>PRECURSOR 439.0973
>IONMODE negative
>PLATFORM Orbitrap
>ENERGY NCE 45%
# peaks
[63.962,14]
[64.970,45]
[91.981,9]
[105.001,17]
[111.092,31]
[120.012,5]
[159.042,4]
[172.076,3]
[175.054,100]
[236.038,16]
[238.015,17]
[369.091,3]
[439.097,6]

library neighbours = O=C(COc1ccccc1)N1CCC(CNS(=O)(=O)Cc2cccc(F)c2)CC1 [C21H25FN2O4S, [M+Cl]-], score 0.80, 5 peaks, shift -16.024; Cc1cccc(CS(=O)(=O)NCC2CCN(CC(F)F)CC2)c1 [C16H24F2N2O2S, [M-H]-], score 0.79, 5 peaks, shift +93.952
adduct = [M-H]-
formula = C17H23F3N2O4S2
smiles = O=S(=O)(Cc1ccc(C(F)(F)F)cc1)NCC1CCN(S(=O)(=O)C2CC2)CC1
